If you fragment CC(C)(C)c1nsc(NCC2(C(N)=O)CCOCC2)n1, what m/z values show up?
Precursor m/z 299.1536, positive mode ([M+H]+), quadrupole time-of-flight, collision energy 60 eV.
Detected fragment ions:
67.0547:22[C5H7+] 77.0387:22[C6H5+] 82.0651:21[C5H8N+] 84.0808:35[C5H10N+] 87.0011:43[C2H3N2S+] 97.0653:24[C6H9O+] 116.0533:62 170.0751:100[C7H12N3S+]
CCS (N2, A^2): 170.1
